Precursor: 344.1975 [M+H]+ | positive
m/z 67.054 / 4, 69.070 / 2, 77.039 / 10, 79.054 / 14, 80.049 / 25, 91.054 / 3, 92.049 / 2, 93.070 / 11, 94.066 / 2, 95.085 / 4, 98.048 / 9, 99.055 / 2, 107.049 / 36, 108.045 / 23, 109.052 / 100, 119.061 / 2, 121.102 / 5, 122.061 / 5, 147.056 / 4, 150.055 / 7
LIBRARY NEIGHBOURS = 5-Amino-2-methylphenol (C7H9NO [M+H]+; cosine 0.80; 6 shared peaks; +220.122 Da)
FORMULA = C19H25N3O3
FRAGMENTS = 109.052 C6H7NO+; 108.045 C6H6NO+; 107.049 C7H7O+; 98.048 C4H6N2O+; 93.070 C7H9+; 80.049 C5H6N+; 79.054 C6H7+; 77.039 C6H5+
DIAGNOSTIC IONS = 77.039 = phenyl
NAME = 3-cyclohexyl-N-{4-[(5-methyl-1,3,4-oxadiazol-2-yl)methoxy]phenyl}propanamide
SMILES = Cc1nnc(COc2ccc(NC(=O)CCC3CCCCC3)cc2)o1
INSTRUMENT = Bruker timsTOF Pro 2
COLLISION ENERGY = 60 eV
CCS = 190.9
